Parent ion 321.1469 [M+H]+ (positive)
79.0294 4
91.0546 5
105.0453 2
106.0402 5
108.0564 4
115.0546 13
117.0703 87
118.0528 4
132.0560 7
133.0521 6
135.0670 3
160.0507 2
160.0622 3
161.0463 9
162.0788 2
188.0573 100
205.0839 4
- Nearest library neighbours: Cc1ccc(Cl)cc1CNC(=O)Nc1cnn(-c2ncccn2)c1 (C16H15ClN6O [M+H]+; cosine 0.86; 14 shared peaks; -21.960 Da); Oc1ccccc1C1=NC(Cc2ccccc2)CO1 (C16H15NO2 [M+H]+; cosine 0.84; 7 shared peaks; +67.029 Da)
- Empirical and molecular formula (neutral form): C17H16N6O
- Ion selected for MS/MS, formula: C17H17N6O+
- Top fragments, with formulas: 205.0839 C8H9N6O+, 188.0573 C8H6N5O+, 133.0521 C6H5N4+, 118.0528 C7H6N2+, 117.0703 C9H9+, 115.0546 C9H7+, 91.0546 C7H7+, 79.0294 C4H3N2+
- So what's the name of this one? 3-(2,3-dihydro-1H-inden-1-yl)-1-[1-(pyrimidin-2-yl)-1H-pyrazol-4-yl]urea
- Connectivity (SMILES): O=C(Nc1cnn(-c2ncccn2)c1)NC1CCc2ccccc21
- Instrument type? Bruker timsTOF Pro 2
- CE: 40 eV
- Collision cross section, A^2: 180.0
